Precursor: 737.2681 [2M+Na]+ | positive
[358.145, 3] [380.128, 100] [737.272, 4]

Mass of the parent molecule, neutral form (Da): 357.1388. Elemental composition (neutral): C17H21F2NO5. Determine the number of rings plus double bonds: 7. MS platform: Bruker timsTOF Pro 2. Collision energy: stepped 20/40/60 eV. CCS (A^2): 269.5.
